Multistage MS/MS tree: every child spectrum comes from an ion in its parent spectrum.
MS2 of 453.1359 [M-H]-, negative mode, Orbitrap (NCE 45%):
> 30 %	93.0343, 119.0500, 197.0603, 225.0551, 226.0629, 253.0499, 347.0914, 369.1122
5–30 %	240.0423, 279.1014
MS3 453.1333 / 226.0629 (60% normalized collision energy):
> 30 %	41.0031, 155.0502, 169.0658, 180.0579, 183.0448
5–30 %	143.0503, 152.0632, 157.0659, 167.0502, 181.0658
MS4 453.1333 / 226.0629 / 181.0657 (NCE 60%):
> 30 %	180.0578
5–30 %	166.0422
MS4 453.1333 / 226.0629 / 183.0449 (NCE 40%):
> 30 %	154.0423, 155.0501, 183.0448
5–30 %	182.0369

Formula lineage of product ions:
C28H21O6-, minus C14H11O3 gives C14H10O3-, minus CHO2 gives C13H9O-
C28H21O6-, minus C14H11O3 gives C14H10O3-, minus C2H3O gives C12H7O2-
What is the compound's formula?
C28H22O6
Biosynthetic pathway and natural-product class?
Shikimates and Phenylpropanoids > Stilbenoids
Compound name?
Epsilon-viniferin
Elucidated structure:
Oc1ccc(C=Cc2cc(O)cc3c2C(c2cc(O)cc(O)c2)C(c2ccc(O)cc2)O3)cc1
